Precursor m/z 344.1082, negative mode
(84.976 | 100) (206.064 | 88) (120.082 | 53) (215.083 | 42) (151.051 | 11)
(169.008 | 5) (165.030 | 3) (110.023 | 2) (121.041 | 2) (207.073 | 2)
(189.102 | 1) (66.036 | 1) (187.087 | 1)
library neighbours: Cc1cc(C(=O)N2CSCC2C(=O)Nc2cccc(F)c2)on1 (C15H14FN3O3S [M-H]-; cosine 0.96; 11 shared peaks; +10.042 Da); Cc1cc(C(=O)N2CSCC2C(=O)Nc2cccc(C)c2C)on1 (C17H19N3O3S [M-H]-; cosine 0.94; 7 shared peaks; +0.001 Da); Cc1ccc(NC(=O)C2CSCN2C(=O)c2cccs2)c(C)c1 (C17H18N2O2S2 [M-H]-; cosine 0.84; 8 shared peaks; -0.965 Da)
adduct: [M-H]-
formula: C17H19N3O3S
precursor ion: C17H18N3O3S-
smiles: Cc1ccc(NC(=O)C2CSCN2C(=O)c2cc(C)no2)c(C)c1
name: N-(2,4-dimethylphenyl)-3-(3-methyl-1,2-oxazole-5-carbonyl)-1,3-thiazolidine-4-carboxamide
instrument: Bruker timsTOF Pro 2
collision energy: 40 eV
ccs: 182.0
